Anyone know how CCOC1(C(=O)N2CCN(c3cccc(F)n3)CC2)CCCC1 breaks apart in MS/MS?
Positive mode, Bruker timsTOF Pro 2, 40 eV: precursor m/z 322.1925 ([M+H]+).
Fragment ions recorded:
	248.157 = 12% = C14H19FN3+
	208.089 = 22% = C10H11FN3O+
	182.110 = 38% = C9H13FN3+
	180.094 = 7% = C9H11FN3+
	166.079 = 30% = C8H9FN3+
	165.083 = 35% = C9H10FN2+
	139.068 = 68% = C7H8FN2+
	113.097 = 41% = C7H13O+
	96.025 = 4% = C5H3FN+
	95.050 = 84%
	85.065 = 100% = C5H9O+
	67.055 = 6% = C5H7+
Ion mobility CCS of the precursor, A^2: 175.6
